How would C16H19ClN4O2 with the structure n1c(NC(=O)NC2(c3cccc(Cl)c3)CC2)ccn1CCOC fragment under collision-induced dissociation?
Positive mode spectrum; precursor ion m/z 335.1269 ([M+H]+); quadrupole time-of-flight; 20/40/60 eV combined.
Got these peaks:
mz,intensity,formula
168.0616,100,
116.0626,17,C9H8+
115.0550,16,C9H7+
335.1278,14,C16H20ClN4O2+
136.0513,6,C6H6N3O+
151.0319,6,C9H8Cl+
292.1216,3,
153.0342,2,
